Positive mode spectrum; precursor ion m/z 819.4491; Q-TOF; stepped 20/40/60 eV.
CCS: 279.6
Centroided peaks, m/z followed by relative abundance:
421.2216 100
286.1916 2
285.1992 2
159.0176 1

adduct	[2M+Na]+
neutral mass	398.2318
formula	C22H30N4O3
groups	amide, piperidine
smiles	NC(=O)c1c[nH]c(C(=O)N2CCC(C3(NC(=O)CC4CC4C4CC4)CC3)CC2)c1
